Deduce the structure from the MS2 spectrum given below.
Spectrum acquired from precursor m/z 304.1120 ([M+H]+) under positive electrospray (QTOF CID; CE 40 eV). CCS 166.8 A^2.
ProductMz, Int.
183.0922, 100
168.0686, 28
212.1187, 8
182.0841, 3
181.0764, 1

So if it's [M+H]+, the molecule itself is 304.1120 - 1.0073 = 303.1047 Da.
Formula: C15H17N3O2S, +1.9 ppm, RDBE 9 (one of 45 candidates at 10 ppm).
Assign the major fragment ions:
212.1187 C13H14N3+, loss of C2H4O2S
183.0922 C12H11N2+, loss of C3H7NO2S
182.0841 C12H10N2+, loss of C3H8NO2S
168.0686 C11H8N2+, loss of C4H10NO2S
Likely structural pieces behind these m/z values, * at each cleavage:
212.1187 *CN(*)Cc1cccc(-c2cccnc2N)c1
183.0922 *Cc1cccc(-c2cccnc2N)c1
182.0841 *Cc1cccc(-c2cccnc2N)c1
168.0686 *c1cccc(-c2cccnc2N)c1
So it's Nc1ncccc1-c1cccc(CN2CCCS2(=O)=O)c1, which fits C15H17N3O2S.
